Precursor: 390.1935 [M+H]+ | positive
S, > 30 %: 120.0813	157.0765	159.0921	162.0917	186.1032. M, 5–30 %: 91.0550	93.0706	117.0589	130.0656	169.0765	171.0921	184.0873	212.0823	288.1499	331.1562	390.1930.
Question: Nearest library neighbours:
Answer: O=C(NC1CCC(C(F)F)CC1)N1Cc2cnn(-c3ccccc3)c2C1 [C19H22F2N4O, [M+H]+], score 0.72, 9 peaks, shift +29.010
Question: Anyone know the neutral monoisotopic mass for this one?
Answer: 389.1852
Question: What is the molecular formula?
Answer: C22H23N5O2
Question: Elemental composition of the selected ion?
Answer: C22H24N5O2+
Question: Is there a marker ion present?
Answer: 91.0550 = benzyl/tropylium
Question: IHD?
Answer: 14
Question: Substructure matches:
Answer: amide; urea; benzene ring; pyrazole
Question: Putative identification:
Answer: N-{[4-(acetamidomethyl)phenyl]methyl}-1-phenyl-1H,4H,5H,6H-pyrrolo[3,4-c]pyrazole-5-carboxamide
Question: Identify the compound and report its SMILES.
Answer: CC(=O)NCc1ccc(CNC(=O)N2Cc3cnn(-c4ccccc4)c3C2)cc1
Question: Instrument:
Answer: Bruker timsTOF Pro 2
Question: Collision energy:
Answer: stepped 20/40/60 eV
Question: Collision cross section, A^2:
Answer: 181.3
